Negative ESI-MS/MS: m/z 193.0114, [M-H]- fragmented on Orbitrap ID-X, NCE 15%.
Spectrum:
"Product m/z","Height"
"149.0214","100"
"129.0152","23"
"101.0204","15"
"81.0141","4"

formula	C7H5F3O3
groups	carboxylic acid; furan; trifluoromethyl
smiles	O=C(O)Cc1cc(C(F)(F)F)co1
